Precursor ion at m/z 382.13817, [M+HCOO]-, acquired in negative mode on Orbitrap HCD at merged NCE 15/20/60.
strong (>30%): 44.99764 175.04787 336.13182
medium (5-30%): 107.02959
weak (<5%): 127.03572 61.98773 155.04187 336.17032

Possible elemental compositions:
C16H29Cl2NS (+0.6 ppm), C17H18F3N3O (-0.7 ppm), C14H19N5O5 (+4.0 ppm); 22 CHNOPSFCl formulas within 5 ppm
From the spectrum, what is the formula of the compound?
C17H18F3N3O
Precursor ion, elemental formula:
C18H19F3N3O3-
For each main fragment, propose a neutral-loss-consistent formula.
336.13182 C17H17F3N3O-
Structure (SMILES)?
Cc1ccccc1C(=O)NCCn1nc(C(F)(F)F)cc1C1CC1
